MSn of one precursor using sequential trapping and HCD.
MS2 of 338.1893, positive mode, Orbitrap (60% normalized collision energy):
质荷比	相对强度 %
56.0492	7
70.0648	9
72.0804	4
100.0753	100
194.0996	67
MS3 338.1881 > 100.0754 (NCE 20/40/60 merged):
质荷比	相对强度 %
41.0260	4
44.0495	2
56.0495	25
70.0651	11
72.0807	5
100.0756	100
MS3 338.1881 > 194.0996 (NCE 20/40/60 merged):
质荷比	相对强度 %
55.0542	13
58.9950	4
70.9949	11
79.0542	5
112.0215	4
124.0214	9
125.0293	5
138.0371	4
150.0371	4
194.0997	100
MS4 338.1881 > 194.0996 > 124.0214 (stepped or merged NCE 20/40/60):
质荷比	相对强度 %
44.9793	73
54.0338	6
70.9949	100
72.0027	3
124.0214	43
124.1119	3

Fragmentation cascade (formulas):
C17H28N3O2S+ -(C12H18N2OS)-> C5H10NO+
C17H28N3O2S+ -(C6H12N2O2)-> C11H16NS+ -(C5H10)-> C6H6NS+
{"adduct": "[M+H]+", "formula": "C17H27N3O2S", "smiles": "N1(CC(=O)NCCc2nc(C3CCCCC3)cs2)CCOCC1"}
